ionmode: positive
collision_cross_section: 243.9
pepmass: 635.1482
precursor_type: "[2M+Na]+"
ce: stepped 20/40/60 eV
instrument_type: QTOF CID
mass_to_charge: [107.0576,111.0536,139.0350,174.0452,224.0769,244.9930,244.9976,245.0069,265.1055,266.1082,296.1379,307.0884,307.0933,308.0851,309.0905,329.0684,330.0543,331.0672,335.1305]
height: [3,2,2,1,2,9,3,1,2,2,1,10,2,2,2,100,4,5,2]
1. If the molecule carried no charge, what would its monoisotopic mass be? 306.0787
2. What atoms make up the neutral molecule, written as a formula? C13H14N4O3S
3. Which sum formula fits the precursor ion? C26H28N8NaO6S2+
4. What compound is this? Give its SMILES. CCCc1nnc(NS(=O)(=O)c2cccc(C)c2C#N)o1
5. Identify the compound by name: 2-cyano-3-methyl-N-(5-propyl-1,3,4-oxadiazol-2-yl)benzene-1-sulfonamide
